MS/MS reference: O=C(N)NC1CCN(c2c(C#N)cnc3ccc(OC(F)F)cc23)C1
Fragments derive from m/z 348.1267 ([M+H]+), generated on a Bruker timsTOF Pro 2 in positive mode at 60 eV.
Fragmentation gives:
85.040 383
154.052 183
168.058 177
169.063 248
171.057 268
180.057 289
181.063 999
183.080 215
186.066 469
193.076 170
194.087 353
198.066 955
200.084 212
211.087 292
221.095 355
248.062 730
CCS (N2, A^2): 176.5
